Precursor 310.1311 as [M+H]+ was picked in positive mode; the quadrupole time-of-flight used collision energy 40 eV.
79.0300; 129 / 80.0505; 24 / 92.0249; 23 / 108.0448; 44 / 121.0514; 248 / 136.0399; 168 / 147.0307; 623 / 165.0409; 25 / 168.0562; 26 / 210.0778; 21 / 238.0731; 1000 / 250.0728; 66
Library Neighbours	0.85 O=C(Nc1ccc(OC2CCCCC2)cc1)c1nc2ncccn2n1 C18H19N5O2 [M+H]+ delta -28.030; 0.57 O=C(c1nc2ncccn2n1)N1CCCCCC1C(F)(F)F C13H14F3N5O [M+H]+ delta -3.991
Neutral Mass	309.1226
Candidate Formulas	C16H15N5O2 (+4.0 ppm), C8H16F5N5O2 (+4.6 ppm), C16H23NOS2 (+5.6 ppm), C13H25ClNO3P (-7.2 ppm); 31 CHNOPSFCl formulas within 10 ppm
Formula	C16H15N5O2
Smiles	O=C(Nc1ccccc1OCC1CC1)c1nc2ncccn2n1
